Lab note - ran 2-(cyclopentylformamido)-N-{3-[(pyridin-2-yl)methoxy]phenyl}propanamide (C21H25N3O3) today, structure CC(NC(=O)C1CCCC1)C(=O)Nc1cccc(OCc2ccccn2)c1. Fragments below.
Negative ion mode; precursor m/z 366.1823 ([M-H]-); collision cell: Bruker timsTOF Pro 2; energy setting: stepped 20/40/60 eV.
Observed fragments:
* 91.019 2 C6H3O-
* 107.038 26 C6H5NO-
* 134.025 100 C7H4NO2-
* 166.087 9 C9H12NO2-
* 199.088 18 C12H11N2O-
* 270.125 8 C15H16N3O2-
* 274.132 12
* 366.183 81 C21H24N3O3-
CCS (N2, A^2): 202.0
